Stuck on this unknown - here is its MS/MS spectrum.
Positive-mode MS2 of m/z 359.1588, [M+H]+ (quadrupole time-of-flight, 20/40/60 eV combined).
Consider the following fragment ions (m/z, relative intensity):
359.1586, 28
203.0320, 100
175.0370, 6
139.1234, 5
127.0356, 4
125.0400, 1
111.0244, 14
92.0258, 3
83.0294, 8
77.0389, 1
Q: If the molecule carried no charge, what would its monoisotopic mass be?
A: 358.1504
Q: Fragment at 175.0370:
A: C8H6F3O+
Q: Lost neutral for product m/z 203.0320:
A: C8H16N2O
Q: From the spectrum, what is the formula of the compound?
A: C17H21F3N2O3
Q: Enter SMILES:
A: NC(=O)CCC1CCN(C(=O)c2ccc(OCC(F)(F)F)cc2)CC1
